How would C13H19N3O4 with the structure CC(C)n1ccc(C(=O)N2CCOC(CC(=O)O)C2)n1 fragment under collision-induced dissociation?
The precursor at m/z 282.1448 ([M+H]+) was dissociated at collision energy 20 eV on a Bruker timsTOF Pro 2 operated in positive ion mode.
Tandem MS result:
peaks:
  137.0717: 100
  282.1457: 45
  222.1245: 12
  95.0247: 9
  110.0607: 7
  128.0714: 7
  264.1344: 5
  155.0825: 4
Collision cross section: 163.0
